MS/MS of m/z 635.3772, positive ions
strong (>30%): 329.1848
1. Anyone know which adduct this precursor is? [2M+Na]+
2. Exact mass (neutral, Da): 306.1943
3. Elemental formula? C17H26N2O3
4. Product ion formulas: 329.1848 C17H26N2NaO3+
5. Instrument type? Bruker timsTOF Pro 2
6. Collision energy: 20 eV
7. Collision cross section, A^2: 268.7
